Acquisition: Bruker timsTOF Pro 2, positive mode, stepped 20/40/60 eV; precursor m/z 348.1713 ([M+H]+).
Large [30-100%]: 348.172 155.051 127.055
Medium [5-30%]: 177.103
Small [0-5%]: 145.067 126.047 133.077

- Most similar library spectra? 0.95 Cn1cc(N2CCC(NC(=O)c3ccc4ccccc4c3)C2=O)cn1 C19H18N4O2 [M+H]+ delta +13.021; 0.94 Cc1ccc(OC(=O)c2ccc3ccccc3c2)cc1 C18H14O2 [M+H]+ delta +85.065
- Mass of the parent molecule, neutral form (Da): 347.1634
- Molecular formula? C21H21N3O2
- Major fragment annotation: 177.103 C10H13N2O+; 155.051 C11H7O+; 127.055 C10H7+
- Rings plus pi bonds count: 13
- Best-matching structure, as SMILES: N(Cc1cccc(N2CCOCC2)n1)C(=O)c1ccc2ccccc2c1
- Compound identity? N-{[6-(morpholin-4-yl)pyridin-2-yl]methyl}naphthalene-2-carboxamide
